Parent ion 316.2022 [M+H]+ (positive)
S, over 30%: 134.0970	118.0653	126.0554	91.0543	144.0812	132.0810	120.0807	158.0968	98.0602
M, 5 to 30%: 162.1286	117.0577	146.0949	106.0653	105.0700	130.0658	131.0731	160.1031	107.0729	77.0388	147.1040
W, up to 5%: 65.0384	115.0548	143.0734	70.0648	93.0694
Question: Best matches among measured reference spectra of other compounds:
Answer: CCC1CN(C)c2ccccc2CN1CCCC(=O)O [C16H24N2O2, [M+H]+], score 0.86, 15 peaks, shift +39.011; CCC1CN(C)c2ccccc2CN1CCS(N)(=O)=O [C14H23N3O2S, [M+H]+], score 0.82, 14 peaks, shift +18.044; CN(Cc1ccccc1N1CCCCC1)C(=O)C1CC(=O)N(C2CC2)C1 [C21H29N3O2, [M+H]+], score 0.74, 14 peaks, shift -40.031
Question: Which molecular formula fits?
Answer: C18H25N3O2
Question: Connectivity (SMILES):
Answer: CCC1CN(C)c2ccccc2CN1CCN1C(=O)CCC1=O
Question: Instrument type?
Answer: Bruker timsTOF Pro 2
Question: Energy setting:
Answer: 60 eV
Question: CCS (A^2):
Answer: 173.2
